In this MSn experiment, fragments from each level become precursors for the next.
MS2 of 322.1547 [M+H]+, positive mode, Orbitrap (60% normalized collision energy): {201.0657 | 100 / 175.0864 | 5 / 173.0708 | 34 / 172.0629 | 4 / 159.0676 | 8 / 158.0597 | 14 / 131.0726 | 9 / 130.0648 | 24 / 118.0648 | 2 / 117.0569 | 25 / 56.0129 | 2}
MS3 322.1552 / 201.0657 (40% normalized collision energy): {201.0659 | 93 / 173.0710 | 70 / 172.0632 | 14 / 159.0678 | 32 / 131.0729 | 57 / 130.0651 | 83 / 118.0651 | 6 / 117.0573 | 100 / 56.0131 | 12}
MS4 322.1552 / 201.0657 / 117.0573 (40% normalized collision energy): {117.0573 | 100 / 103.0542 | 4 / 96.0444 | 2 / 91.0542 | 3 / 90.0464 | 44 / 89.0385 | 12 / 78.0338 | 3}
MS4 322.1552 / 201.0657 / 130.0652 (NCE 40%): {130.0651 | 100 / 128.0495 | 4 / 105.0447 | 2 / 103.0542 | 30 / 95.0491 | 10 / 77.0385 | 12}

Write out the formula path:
C19H20N3O2+, minus C8H11N gives C11H9N2O2+, minus C3H2NO2 gives C8H7N+
C19H20N3O2+, minus C8H11N gives C11H9N2O2+, minus C2HNO2 gives C9H8N+
Formula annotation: C19H19N3O2. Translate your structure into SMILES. c1ccccc1CCNC(=O)NCc1ccc(-c2ccco2)nc1.
